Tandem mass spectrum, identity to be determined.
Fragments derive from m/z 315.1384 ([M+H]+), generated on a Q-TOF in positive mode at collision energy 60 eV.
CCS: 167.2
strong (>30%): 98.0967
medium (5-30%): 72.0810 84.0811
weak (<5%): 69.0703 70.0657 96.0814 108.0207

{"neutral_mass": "314.1300", "fragments": "98.0967 C6H12N+; 84.0811 C5H10N+; 72.0810 C4H10N+", "formula": "C14H22N2O4S", "rdbe": "5", "smiles": "COc1cccc(O)c1S(=O)(=O)N(C)CCN1CCCC1"}
